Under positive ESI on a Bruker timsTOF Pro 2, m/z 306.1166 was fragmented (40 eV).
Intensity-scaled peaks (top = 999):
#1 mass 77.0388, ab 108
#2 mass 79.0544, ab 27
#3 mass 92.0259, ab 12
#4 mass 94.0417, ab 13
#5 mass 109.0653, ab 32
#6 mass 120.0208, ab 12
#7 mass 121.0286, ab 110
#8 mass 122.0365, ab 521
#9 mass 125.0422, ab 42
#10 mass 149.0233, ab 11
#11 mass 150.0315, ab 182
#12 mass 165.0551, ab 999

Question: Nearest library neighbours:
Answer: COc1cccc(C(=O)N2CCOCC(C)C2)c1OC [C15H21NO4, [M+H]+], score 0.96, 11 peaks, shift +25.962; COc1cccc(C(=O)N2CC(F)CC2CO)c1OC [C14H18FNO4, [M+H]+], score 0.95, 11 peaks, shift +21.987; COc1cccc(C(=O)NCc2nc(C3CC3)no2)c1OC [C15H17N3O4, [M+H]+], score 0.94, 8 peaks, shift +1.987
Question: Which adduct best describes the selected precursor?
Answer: [M+H]+
Question: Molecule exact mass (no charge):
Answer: 305.1086
Question: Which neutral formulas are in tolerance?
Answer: C6H15ClF3N9 (+0.7 ppm), C16H19NO3S (+2.5 ppm), C11H20ClN5OS (+5.3 ppm), C10H20N5O2PS (+5.9 ppm), C16H16FNO4 (+9.8 ppm); 38 CHNOPSFCl formulas within 10 ppm
Question: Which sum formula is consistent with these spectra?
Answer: C16H19NO3S
Question: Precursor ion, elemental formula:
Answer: C16H20NO3S+
Question: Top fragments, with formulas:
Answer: 165.0551 C9H9O3+; 150.0315 C8H6O3+; 122.0365 C7H6O2+
Question: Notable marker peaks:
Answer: 77.0388 = phenyl
Question: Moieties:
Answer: amide; methoxy; benzene ring; thiophene
Question: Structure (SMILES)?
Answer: s1c(C)c(C)c(C)c1NC(=O)c1cccc(OC)c1OC
Question: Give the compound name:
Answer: 2,3-dimethoxy-N-(3,4,5-trimethylthiophen-2-yl)benzamide
